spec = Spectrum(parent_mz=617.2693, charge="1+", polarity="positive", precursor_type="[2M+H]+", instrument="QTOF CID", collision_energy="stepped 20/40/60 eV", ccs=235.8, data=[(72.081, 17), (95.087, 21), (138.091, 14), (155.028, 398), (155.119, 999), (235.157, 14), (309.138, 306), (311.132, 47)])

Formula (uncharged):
C14H20N4O2S
Does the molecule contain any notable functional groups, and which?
lactam, urea, thiazole
Compound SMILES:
C1C(CNC(=O)Nc2nc(C)c(C)s2)CC(=O)N1C1CC1
